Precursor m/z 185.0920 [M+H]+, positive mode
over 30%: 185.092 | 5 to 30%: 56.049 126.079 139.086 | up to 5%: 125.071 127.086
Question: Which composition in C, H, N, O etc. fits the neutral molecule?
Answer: C8H12N2O3
Question: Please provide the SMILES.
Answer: Cc1nn(C)c(C)c1OCC(=O)O
Question: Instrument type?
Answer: Orbitrap ID-X
Question: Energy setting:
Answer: 20% (normalized)
